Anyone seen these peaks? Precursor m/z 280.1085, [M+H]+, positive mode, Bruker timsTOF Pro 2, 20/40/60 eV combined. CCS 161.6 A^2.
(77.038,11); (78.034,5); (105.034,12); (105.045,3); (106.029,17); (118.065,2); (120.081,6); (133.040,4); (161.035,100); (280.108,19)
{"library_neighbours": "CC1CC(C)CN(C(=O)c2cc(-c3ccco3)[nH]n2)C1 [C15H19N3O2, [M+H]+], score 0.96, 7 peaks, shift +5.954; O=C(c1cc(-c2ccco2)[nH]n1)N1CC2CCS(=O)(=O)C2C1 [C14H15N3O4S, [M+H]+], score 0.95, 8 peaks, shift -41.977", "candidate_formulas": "C9H13N9S (-0.9 ppm), C16H13N3O2 (+1.6 ppm), C10H19Cl2N5 (-1.9 ppm), C9H10FN9O (+7.1 ppm); 24 CHNOPSFCl formulas within 10 ppm", "formula": "C16H13N3O2", "precursor_ion": "C16H14N3O2+", "fragments": "161.035 C8H5N2O2+; 133.040 C7H5N2O+; 120.081 C8H10N+; 77.038 C6H5+", "diagnostic_ions": "77.038 = phenyl", "smiles": "C1CN(C(=O)c2cc(-c3ccco3)[nH]n2)c2ccccc21"}
